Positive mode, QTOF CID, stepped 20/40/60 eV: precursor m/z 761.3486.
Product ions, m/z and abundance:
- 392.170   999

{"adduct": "[2M+Na]+", "formula": "C19H23N5O3", "fragments": "392.170 C19H23N5NaO3+"}
